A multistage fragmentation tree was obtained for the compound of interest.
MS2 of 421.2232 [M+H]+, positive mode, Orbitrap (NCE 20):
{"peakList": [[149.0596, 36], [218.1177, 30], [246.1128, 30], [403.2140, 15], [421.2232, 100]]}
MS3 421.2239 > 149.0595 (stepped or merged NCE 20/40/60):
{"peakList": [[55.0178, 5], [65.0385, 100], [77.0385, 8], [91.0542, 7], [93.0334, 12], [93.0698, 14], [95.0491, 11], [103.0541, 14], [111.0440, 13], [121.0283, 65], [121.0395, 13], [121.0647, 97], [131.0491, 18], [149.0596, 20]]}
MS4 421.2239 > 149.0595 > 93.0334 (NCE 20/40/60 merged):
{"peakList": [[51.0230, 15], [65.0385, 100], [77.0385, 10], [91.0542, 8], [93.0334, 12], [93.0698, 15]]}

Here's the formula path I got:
C24H29N4O3+ -(C15H20N4O)-> C9H9O2+ -(C3H4O)-> C6H5O+
Formula:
C24H28N4O3
Assigned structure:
CCOc1ccccc1C(=O)N1CCCC1C(=O)NCc1nc2ccccc2n1CC
